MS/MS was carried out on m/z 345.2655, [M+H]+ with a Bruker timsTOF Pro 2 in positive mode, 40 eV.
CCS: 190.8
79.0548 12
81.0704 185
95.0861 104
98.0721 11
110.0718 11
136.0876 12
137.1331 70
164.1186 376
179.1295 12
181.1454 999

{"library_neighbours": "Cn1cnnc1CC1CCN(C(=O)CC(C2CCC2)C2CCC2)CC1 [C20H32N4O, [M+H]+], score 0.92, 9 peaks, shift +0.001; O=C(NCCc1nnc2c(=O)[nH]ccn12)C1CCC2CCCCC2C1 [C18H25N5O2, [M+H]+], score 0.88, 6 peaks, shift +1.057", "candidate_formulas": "C17H33FN4O2 (-1.5 ppm), C20H32N4O (+1.8 ppm), C10H30F2N10O (+2.9 ppm), C15H32F4N4 (+5.6 ppm), C20H37FOS (+9.6 ppm); 11 CHNOPSFCl formulas within 10 ppm", "formula": "C20H32N4O", "fragments": "181.1454 C9H17N4+; 164.1186 C9H14N3+; 81.0704 C6H9+", "groups": "amide; piperidine", "smiles": "Cn1cnnc1CC1CCN(C(=O)C2CCC3CCCCC3C2)CC1"}
